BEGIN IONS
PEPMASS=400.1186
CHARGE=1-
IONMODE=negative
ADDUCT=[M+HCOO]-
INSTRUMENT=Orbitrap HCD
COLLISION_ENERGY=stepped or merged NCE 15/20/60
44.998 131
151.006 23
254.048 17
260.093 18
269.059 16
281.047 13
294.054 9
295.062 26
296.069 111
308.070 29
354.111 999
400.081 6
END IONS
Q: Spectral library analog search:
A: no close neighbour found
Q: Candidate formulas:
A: C18H18ClN5O (+1.2 ppm), C23H17NO3 (-1.3 ppm), C15H19ClFN5O2 (-2.1 ppm), C9H19F5N5O2P (+2.1 ppm), C17H22ClNO5 (+4.9 ppm); 43 CHNOPSFCl formulas within 5 ppm
Q: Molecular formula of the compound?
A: C18H18ClN5O
Q: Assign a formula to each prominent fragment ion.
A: 354.111 C18H17ClN5O-, 296.069 C15H11ClN5-
Q: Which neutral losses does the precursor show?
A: CH2O2 (formic acid from the adduct) to 354.111
Q: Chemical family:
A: Benzenoids > Benzene and substituted derivatives > Aniline and substituted anilines
Q: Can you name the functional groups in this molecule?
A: alcohol; aniline nitrogen; benzene ring; pyridine; pyrimidine; aryl chloride
Q: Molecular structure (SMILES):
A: OCCCNc1cc(-c2ccnc(Nc3cccc(Cl)c3)n2)ccn1
